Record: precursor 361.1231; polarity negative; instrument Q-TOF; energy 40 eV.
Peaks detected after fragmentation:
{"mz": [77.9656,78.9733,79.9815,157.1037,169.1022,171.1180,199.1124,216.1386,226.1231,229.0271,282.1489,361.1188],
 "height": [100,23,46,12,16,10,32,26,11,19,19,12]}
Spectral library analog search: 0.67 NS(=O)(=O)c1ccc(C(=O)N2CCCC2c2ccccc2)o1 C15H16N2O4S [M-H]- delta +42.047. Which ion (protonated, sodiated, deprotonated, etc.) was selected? [M-H]-. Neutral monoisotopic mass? 362.1300. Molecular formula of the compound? C18H22N2O4S. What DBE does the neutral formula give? 9. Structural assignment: CC(C)c1ccc(CN(C(=O)c2coc(S(N)(=O)=O)c2)C2CC2)cc1.
